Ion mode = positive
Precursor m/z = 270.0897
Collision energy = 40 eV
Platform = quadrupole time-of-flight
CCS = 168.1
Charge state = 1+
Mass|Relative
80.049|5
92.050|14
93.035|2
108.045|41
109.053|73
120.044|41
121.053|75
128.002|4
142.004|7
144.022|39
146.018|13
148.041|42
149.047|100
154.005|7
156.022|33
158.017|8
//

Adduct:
[M+H]+
Uncharged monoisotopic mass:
269.0819
Formula, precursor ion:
C13H17ClNO3+
Major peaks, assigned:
149.047 C8H7NO2+, 148.041 C8H6NO2+, 121.053 C7H7NO+
Note: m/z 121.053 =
C7H7NO+
What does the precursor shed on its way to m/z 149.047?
C5H10ClO
Formula:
C13H16ClNO3
IHD?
6
Structural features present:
amide; alcohol; benzene ring; aryl chloride
Identify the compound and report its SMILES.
O=C(CO)Nc1ccc(OC2CCCC2)c(Cl)c1
